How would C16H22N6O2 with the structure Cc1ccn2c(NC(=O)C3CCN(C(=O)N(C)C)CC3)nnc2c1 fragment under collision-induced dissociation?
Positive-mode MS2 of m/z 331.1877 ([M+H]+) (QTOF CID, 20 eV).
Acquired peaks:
Peak m/z  int  assignment
112.0766  5  C6H10NO+
175.0624  100  C8H7N4O+
286.1300  10  C14H16N5O2+
331.1882  26  C16H23N6O2+
Ion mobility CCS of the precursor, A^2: 174.9
